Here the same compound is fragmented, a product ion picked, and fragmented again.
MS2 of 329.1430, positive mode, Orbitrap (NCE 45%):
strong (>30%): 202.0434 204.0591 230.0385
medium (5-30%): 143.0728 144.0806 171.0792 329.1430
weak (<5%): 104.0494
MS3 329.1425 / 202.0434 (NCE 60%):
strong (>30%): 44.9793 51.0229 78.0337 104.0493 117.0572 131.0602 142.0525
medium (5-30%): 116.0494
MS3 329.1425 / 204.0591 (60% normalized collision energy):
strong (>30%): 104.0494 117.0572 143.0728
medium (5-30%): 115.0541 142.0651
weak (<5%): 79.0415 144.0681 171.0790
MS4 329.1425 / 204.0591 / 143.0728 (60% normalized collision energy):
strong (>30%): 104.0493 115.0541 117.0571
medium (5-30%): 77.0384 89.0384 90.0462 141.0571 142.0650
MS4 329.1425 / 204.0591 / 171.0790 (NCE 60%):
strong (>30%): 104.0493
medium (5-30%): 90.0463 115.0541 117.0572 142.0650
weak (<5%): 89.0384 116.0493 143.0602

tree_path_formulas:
C17H21N4OS+, minus C7H13NO gives C10H8N3S+
C17H21N4OS+, minus C7H11NO gives C10H10N3S+, minus HS gives C10H9N3+
adduct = [M+H]+
formula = C17H20N4OS
smiles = O=C(CSc1ccc(-c2ccncc2)nn1)NC1CCCCC1
